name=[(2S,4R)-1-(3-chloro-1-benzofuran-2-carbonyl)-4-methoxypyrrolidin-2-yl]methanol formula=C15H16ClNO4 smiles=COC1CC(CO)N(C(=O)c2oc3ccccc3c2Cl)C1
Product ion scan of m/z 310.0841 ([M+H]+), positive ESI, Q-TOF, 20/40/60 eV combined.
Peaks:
82.0657:65[C5H8N+] 114.0918:60[C6H12NO+] 122.9999:638[C7H4Cl+] 178.9900:999[C9H4ClO2+] 196.0162:25[C9H7ClNO2+] 252.0428:31[C12H11ClNO3+] 278.0584:76[C14H13ClNO3+] 292.0737:50[C15H15ClNO3+] 310.0845:283[C15H17ClNO4+]
CCS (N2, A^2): 168.4
